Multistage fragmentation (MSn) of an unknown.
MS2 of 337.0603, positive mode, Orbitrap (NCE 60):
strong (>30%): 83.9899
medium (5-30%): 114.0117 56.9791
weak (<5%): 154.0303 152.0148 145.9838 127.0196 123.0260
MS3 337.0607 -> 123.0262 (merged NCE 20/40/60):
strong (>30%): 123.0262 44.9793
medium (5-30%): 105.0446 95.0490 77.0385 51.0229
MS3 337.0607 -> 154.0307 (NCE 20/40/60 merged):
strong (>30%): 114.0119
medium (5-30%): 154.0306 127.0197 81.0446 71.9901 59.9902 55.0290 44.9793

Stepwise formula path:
C14H17N4S3+ -(C7H10N4S2)-> C7H7S+
C14H17N4S3+ -(C9H11S2)-> C5H6N4S+
Adduct: [M+H]+
Formula: C14H16N4S3
Smiles: C(SC(C)C)c1nnc2sc(CSc3ccccc3)nn12
